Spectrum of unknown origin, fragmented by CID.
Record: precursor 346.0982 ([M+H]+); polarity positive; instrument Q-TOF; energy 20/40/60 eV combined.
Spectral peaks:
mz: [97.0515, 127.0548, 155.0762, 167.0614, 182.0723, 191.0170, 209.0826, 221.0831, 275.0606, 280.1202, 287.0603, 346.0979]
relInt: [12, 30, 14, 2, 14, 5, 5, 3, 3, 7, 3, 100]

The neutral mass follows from [M+H]+ as 346.0982 - 1.0073 = 345.0909 Da.
With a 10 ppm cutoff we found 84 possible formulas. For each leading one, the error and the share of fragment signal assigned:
C13H20N3O4PS -0.8 ppm, 100%
C14H20ClN3O3S -1.4 ppm, 100%
C13H12FN9S -3.2 ppm, 100%
C15H15N5O3S +4.0 ppm, 100%
In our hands C15H15N5O3S and C13H12FN9S covered the product ions equally; we went with C15H15N5O3S (+4.0 ppm, RDBE 11).
Given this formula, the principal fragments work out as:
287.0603 C13H11N4O2S+, loss of C2H5NO
275.0606 C12H11N4O2S+, loss of C3H5NO
191.0170 C10H7O2S+, loss of C5H9N5O
127.0548 C10H7+, loss of C5H9N5O3S
97.0515 C3H5N4+, loss of C12H11NO3S
Structure: CNC(=O)Cn1cnc(NS(=O)(=O)c2ccc3ccccc3c2)n1 (C15H15N5O3S).
